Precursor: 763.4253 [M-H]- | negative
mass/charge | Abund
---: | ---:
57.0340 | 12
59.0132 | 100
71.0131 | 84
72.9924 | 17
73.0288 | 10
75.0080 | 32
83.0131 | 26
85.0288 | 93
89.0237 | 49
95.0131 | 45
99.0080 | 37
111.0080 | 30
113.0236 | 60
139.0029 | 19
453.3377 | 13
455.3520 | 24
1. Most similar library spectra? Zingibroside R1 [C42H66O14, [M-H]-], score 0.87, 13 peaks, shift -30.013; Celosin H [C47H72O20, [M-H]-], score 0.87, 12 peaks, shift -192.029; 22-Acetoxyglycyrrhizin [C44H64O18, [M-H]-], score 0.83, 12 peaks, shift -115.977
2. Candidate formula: C41H64O13
3. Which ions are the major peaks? 85.0288 C4H5O2-; 71.0131 C3H3O2-; 59.0132 C2H3O2-
4. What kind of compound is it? Terpene glycosides
5. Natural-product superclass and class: Terpenoids / Triterpenoids
6. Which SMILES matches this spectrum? CC1(C)CCC2(C(=O)O)CCC3(C)C(=CCC4C5(C)CCC(OC6OC(C(=O)O)C(O)C(OC7OCC(O)C(O)C7O)C6O)C(C)(C)C5CCC43C)C2C1
7. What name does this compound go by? Momordin Ic
8. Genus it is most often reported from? Momordica
9. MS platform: Orbitrap ID-X
10. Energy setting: NCE 60%
